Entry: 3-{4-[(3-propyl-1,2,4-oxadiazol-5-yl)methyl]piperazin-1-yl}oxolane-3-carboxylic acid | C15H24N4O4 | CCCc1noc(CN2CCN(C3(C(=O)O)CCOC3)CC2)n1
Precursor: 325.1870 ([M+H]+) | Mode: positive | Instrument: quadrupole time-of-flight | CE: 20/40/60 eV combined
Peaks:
peak 83.0611 / 9 [C4H7N2+], peak 97.0766 / 8 [C5H9N2+], peak 98.0845 / 88 [C5H10N2+], peak 213.1240 / 100 [C10H17N2O3+], peak 325.1875 / 8 [C15H25N4O4+]
Ion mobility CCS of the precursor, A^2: 176.4
